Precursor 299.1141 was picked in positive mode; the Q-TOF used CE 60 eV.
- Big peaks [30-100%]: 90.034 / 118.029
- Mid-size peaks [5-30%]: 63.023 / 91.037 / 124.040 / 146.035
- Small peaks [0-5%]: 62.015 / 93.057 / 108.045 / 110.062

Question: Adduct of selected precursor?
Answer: [M+H]+
Question: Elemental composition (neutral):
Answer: C15H14N4O3
Question: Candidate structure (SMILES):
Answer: COc1ccc(NC(=O)c2ccc3[nH]nnc3c2)c(OC)c1
